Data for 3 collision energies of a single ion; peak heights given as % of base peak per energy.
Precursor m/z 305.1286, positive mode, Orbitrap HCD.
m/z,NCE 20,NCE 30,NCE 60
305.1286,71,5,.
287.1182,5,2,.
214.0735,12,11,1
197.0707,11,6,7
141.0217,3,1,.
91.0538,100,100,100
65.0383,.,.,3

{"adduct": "[M+H]+", "fragments": "214.0735 C12H10N2O2+; 197.0707 C12H9N2O+; 91.0538 C7H7+", "formula": "C19H16N2O2", "smiles": "OCc1ccc(-c2nn(Cc3ccccc3)c3ccccc23)o1", "name": "yc-1"}
